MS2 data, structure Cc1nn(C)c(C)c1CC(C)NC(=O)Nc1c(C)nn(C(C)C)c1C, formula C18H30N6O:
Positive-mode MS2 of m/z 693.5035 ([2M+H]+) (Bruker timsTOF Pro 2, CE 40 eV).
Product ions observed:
MAJOR (over 30%): 347.2560
MODERATE (5 to 30%): 151.1233
MINOR (up to 5%): 154.1341	180.1131	194.1288
CCS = 264.1
